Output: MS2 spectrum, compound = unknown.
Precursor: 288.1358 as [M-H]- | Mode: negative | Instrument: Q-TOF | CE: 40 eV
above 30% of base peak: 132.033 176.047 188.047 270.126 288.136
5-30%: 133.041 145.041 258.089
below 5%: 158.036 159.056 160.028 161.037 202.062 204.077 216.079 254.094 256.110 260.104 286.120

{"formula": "C15H19N3O3", "smiles": "CCC1(O)CCN(C(=O)c2ccc3[nH]c(=O)[nH]c3c2)CC1"}
